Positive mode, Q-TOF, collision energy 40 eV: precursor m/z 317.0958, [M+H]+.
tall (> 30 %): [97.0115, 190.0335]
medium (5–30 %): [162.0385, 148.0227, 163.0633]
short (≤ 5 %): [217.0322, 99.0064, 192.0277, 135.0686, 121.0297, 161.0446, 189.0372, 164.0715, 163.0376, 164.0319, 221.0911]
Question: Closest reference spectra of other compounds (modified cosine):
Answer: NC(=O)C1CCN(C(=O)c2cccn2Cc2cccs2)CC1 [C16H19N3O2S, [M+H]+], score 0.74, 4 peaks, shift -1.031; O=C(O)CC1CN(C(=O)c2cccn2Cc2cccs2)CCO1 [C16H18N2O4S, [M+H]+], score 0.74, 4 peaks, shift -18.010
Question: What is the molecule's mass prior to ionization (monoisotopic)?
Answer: 316.0882
Question: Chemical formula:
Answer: C16H16N2O3S
Question: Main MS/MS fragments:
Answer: 217.0322 C12H9O2S+, 163.0633 C9H9NO2+, 97.0115 C5H5S+
Question: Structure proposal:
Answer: O=C(c1cccc(OCc2cccs2)c1)N1CCNC(=O)C1
